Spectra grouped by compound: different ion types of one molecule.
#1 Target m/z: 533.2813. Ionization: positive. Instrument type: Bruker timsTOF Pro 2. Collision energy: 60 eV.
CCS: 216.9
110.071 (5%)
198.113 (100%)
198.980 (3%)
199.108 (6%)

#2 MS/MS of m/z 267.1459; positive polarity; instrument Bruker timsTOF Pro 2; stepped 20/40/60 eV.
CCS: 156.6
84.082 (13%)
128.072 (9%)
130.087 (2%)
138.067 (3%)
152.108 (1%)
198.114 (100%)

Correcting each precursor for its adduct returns 266.1370 from 533.2813 as [2M+H]+, 266.1386 from 267.1459 as [M+H]+.
FORMULA	C12H18N4O3
FRAGMENTS	from the [2M+H]+ precursor, 198.113 C10H16NO3+; 110.071 C5H8N3+
SMILES	O=C(O)C1CCCCN1C(=O)CCCn1cncn1
NAME	1-[4-(1H-1,2,4-triazol-1-yl)butanoyl]piperidine-2-carboxylic acid
